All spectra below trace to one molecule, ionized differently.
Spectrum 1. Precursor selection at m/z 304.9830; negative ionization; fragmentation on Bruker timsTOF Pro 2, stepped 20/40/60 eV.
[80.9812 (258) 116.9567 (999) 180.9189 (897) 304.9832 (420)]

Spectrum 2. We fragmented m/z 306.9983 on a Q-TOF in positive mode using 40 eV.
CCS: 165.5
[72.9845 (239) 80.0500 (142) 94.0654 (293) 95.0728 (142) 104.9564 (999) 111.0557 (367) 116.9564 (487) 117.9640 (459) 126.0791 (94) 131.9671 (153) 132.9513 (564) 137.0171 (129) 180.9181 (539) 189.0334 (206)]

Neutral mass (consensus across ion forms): 305.9903 from 304.9830 as [M-H]-; 305.9910 from 306.9983 as [M+H]+
MolecularFormula: C10H11ClN2O3S2
Product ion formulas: from the [M+H]+ precursor, 180.9181 C4H2ClO2S2+; 117.9640 C4H3ClS+; 116.9564 C4H2ClS+; 111.0557 C5H7N2O+; 94.0654 C6H8N+
Structural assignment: CC(C)c1cc(NS(=O)(=O)c2ccc(Cl)s2)no1
What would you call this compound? 5-chloro-N-[5-(propan-2-yl)-1,2-oxazol-3-yl]thiophene-2-sulfonamide
